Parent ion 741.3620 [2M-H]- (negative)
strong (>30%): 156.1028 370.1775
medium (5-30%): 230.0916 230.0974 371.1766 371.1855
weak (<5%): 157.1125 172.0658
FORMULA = C20H25N3O4
NAME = 2-{3-[3-(4-methylphenyl)-1,2,4-oxadiazol-5-yl]propanamido}cycloheptane-1-carboxylic acid
SMILES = Cc1ccc(-c2noc(CCC(=O)NC3CCCCCC3C(=O)O)n2)cc1
INSTRUMENT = Bruker timsTOF Pro 2
COLLISION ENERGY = 60 eV
CCS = 270.5
